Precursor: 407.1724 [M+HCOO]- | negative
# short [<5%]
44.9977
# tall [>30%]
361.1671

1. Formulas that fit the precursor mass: C21H22N4O2 (-0.2 ppm), C15H29F3O4S (+0.9 ppm), C11H28FN4O6P (+3.2 ppm); 33 CHNOPSFCl formulas within 5 ppm
2. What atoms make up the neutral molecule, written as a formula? C21H22N4O2
3. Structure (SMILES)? Cc1cc(C)cc(C(=O)NCC(=O)NCc2ccccc2-n2ccnc2)c1
4. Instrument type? Orbitrap ID-X
5. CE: NCE 15
